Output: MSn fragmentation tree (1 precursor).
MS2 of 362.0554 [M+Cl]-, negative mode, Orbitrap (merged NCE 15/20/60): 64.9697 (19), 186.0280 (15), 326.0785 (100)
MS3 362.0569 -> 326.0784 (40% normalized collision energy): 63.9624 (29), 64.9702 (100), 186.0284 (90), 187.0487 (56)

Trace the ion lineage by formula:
C11H16ClF3N3O3S- -(ClH)-> C11H15F3N3O3S-
{"formula": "C11H16F3N3O3S", "smiles": "CCNS(=O)(=O)c1ccc(C(F)(F)F)nc1NCCOC"}
